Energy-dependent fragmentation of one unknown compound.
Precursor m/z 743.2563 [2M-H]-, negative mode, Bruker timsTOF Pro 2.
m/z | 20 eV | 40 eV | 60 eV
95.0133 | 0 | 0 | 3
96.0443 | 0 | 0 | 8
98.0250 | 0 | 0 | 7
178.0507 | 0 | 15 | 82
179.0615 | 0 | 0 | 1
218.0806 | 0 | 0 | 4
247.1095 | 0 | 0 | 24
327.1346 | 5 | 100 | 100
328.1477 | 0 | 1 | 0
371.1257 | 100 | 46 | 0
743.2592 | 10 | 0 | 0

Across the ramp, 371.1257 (C19H19N2O6-) is the base peak at the low end and 327.1346 (C18H19N2O4-) at the high end.
Neutral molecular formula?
C19H20N2O6
Annotated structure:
COc1ccc(CN2CC(C(=O)NCc3ccc(C(=O)O)o3)CC2=O)cc1
